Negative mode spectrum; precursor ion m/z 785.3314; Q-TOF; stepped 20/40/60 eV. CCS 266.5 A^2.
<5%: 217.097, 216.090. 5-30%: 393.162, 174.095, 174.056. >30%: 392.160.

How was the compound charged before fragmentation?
[2M-H]-
Mass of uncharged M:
393.1689
Proposed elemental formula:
C22H23N3O4
Main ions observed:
392.160 C22H22N3O4-; 217.097 C12H13N2O2-; 174.056 C10H8NO2-
2D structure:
C(C)(c1cc2ccccc2o1)N(C)C(=O)NC(C)c1ccc2c(c1)NC(=O)CO2
